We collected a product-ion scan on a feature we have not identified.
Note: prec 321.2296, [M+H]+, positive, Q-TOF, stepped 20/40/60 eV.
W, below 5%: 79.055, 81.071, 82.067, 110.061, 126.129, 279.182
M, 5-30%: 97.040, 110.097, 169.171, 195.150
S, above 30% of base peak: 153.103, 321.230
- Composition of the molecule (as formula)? C17H28N4O2
- SMILES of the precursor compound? CCc1cc(CNC(=O)N2CCC3CCC(C2)N3C(C)C)on1
